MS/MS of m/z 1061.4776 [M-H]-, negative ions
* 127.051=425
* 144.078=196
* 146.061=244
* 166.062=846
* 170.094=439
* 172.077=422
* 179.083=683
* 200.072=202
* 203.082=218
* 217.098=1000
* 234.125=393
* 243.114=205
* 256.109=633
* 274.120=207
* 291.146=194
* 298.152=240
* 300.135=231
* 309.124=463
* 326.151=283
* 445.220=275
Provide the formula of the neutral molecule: C54H66N10O13. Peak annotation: 326.151 C18H20N3O3-, 274.120 C14H16N3O3-, 217.098 C12H13N2O2-, 203.082 C11H11N2O2-, 200.072 C12H10NO2-, 179.083 C9H11N2O2-, 146.061 C9H8NO-. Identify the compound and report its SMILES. CC(NC(=O)C(Cc1ccccc1)NC(=O)C(CCC(N)=O)NC(=O)CNC(=O)C1CCCN1C(=O)C(Cc1ccccc1)NC(=O)C(N)Cc1ccc(O)cc1)C(=O)NC(Cc1ccccc1)C(=O)NC(CO)C(=O)O. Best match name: chemerin C-terminal peptide. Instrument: Orbitrap ID-X. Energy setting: NCE 45.
